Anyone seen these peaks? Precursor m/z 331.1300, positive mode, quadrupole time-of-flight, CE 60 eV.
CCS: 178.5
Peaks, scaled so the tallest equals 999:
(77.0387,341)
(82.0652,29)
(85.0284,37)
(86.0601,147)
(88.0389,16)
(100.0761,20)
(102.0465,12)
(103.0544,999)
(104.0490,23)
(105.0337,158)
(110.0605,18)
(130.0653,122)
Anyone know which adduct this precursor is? [M+H]+. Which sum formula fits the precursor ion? C17H19N2O5+. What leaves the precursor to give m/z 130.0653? C8H11NO5. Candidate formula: C17H18N2O5. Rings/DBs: 10. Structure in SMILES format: O=C(O)CC1CN(C(=O)Cc2coc(-c3ccccc3)n2)CCO1.
